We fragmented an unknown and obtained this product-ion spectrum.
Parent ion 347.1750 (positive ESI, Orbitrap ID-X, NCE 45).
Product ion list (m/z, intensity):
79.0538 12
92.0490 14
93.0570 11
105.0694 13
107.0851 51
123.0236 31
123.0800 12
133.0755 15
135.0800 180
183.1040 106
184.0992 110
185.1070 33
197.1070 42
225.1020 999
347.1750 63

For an [M+H]+ ion, the uncharged species has mass 347.1750 - 1.0073 = 346.1677 Da.
Neutral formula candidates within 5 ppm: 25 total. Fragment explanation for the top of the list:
C12H20F2N8O2 0.0 ppm, 98%
C22H22N2O2 -1.2 ppm, 98%
C13H24FN6O2P -1.5 ppm, 95%
C15H19FN8O +3.3 ppm, 100%
C19H23FN2O3 -4.5 ppm, 100%
Rather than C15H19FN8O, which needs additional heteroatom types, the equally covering C22H22N2O2 is selected (-1.2 ppm, RDBE 13).
Top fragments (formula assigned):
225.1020 C14H13N2O+, loss of C8H10O
197.1070 C13H13N2+, loss of C9H10O2
185.1070 C12H13N2+, loss of C10H10O2
184.0992 C12H12N2+, loss of C10H11O2
135.0800 C9H11O+, loss of C13H12N2O
107.0851 C8H11+, loss of C14H12N2O2
Substructures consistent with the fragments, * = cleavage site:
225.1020 *CC(=O)Nc1ccc(Cc2ccncc2)cc1
185.1070 *Nc1ccc(Cc2ccncc2)cc1
184.0992 *Nc1ccc(Cc2ccncc2)cc1
135.0800 *COc1ccc(C)c(C)c1
It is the C22H22N2O2 compound drawn as Cc1ccc(OCC(=O)Nc2ccc(Cc3ccncc3)cc2)cc1C.
Remember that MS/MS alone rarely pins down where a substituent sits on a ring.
